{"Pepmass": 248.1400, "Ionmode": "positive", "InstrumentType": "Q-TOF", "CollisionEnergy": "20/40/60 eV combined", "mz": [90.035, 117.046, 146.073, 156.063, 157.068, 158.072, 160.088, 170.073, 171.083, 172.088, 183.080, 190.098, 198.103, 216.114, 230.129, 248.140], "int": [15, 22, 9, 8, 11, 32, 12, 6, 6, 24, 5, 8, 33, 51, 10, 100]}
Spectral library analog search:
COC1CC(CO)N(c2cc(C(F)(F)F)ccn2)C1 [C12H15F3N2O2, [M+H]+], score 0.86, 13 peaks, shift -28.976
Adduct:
[M+H]+
What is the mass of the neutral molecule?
247.1321
Formulas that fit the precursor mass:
C13H17N3O2 (+2.6 ppm), C11H22NO3P (-4.1 ppm), C12H22ClNO2 (-4.8 ppm), C8H17F4N3O (+7.9 ppm); 6 CHNOPSFCl formulas within 10 ppm
Chemical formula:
C13H17N3O2
Fragmentation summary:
230.129 C13H16N3O+, 216.114 C12H14N3O+, 198.103 C12H12N3+, 172.088 C10H10N3+, 160.088 C9H10N3+, 158.072 C9H8N3+, 117.046 C7H5N2+, 90.035 C6H4N+
Output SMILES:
COC1CC(CO)N(c2cc(C#N)cc(C)n2)C1
